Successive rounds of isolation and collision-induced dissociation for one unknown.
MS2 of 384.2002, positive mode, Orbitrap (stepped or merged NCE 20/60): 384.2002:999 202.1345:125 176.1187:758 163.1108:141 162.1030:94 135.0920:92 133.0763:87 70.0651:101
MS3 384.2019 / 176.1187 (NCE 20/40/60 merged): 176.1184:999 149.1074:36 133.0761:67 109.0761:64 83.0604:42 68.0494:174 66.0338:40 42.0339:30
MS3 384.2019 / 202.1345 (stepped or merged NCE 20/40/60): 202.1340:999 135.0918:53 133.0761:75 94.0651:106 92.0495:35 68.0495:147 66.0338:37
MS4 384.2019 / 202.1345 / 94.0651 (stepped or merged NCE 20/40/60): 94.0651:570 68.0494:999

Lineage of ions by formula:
C18H25F3N5O+, minus C8H11F3N2O gives C10H14N3+
{"adduct": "[M+H]+", "formula": "C18H24F3N5O", "name": "3-[4-(2-cyclopropyl-6-methylpyrimidin-4-yl)piperazin-1-yl]-1-(2,2,2-trifluoroethyl)pyrrolidin-2-one", "smiles": "FC(F)(F)CN1CCC(N2CCN(c3cc(C)nc(C4CC4)n3)CC2)C1=O"}
